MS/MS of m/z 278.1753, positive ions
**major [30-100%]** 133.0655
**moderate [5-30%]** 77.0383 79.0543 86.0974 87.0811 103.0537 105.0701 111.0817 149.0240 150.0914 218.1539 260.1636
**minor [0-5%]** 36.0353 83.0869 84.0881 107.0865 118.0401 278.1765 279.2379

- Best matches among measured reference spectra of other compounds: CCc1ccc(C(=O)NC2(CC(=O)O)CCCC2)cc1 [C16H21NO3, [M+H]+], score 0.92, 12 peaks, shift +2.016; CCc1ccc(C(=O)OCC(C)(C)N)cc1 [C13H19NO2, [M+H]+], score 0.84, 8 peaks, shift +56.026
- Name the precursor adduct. [M+H]+
- Elemental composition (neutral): C16H23NO3
- Main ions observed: 218.1539 C14H20NO+; 150.0914 C9H12NO+; 133.0655 C9H9O+; 105.0701 C8H9+; 103.0537 C8H7+; 86.0974 C5H12N+; 79.0543 C6H7+; 77.0383 C6H5+
- Top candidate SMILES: CCc1ccc(C(=O)NC(C)(CC(=O)O)C(C)C)cc1
- Which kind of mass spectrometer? Bruker timsTOF Pro 2
- Which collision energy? stepped 20/40/60 eV
- Collision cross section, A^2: 167.7
